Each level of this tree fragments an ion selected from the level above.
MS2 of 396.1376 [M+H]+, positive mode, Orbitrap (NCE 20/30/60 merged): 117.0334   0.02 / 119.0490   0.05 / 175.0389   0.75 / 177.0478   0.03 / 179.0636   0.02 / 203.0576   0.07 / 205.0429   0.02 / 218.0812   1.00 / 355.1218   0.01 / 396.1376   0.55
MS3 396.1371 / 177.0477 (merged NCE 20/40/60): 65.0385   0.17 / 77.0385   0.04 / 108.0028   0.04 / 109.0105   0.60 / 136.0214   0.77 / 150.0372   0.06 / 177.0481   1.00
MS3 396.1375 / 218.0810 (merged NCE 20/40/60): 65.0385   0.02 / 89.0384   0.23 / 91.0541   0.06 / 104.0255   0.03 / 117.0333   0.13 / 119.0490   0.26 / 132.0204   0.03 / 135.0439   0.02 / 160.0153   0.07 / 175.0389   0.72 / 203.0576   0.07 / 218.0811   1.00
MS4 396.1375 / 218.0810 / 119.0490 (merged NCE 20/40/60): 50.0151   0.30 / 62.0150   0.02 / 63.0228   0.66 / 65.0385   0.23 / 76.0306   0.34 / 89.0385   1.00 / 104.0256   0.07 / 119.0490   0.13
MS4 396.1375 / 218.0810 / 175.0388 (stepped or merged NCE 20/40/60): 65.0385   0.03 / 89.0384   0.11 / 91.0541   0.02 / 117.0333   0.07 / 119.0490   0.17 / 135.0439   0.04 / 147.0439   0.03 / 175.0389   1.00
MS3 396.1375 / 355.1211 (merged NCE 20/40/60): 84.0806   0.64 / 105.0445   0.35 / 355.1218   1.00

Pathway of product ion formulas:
C21H22N3O3S+, minus C12H13NO3 gives C9H9N2S+
C21H22N3O3S+, minus C9H10N2S gives C12H12NO3+, minus C4H5NO2 gives C8H7O+
C21H22N3O3S+, minus C9H10N2S gives C12H12NO3+, minus C2H5N gives C10H7O3+
C21H22N3O3S+, minus CHN2 gives C20H21NO3S+
{"formula": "C21H21N3O3S", "smiles": "COc1cccc2cc(C(=O)NCCn3nc(C)c(-c4ccsc4)c3C)oc12"}
